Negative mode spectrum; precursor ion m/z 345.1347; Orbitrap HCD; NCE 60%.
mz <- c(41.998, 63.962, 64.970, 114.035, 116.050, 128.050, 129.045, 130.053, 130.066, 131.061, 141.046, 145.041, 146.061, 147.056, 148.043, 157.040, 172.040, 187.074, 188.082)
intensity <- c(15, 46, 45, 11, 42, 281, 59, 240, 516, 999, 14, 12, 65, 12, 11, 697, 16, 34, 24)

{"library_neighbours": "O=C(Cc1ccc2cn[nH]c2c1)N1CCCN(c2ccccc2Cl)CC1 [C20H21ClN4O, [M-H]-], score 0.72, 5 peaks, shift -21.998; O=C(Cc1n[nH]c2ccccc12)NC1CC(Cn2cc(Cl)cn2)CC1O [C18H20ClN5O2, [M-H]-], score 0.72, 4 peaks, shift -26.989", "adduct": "[M-H]-", "candidate_formulas": "C12H28ClN2O5P (-1.3 ppm), C12H19F5N4O2 (-2.4 ppm), C20H18N4O2 (-2.9 ppm); 39 CHNOPSFCl formulas within 5 ppm", "formula": "C20H18N4O2", "groups": "amide, benzene ring, indole", "smiles": "CNC(=O)c1cc2cc(NC(=O)Cc3c[nH]c4ccccc34)ccc2[nH]1"}
